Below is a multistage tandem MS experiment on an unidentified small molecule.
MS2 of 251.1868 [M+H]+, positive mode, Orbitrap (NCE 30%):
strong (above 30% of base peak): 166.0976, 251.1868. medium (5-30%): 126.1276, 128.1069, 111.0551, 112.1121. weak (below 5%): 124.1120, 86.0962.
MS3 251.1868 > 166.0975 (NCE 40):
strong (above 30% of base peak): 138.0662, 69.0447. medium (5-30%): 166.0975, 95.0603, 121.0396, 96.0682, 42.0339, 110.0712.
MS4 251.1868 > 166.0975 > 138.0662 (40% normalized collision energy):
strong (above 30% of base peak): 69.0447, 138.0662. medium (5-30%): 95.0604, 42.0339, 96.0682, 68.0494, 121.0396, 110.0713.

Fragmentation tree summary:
C13H23N4O+ -(C5H11N)-> C8H12N3O+ -(C2H4)-> C6H8N3O+
1. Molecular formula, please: C13H22N4O
2. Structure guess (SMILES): CCN(C(=O)Nc1c(C)nn(CC)c1C)C1CC1
3. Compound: 3-cyclopropyl-3-ethyl-1-(1-ethyl-3,5-dimethyl-1H-pyrazol-4-yl)urea
